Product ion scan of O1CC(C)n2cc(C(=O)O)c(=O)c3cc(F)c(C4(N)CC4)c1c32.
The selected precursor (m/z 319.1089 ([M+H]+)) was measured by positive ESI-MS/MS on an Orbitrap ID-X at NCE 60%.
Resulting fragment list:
strong (>30%): 169.053 170.060 188.051 197.047 200.051 201.059 216.046 217.054 218.062 240.083 242.046 299.104
medium (5-30%): 91.054 140.050 281.094
